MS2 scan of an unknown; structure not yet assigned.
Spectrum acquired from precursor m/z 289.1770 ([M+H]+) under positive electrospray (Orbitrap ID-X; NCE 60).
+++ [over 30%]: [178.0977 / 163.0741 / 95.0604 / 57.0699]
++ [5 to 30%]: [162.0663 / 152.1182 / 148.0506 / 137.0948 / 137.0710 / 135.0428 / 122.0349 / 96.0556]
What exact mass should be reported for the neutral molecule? 288.1699. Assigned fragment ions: 178.0977 C9H12N3O+; 163.0741 C8H9N3O+; 137.0948 C7H11N3+; 95.0604 C5H7N2+; 57.0699 C4H9+. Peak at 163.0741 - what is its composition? C8H9N3O+. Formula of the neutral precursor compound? C14H20N6O. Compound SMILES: Cn1cc(CNC(=O)Nc2cnc(C(C)(C)C)nc2)cn1.
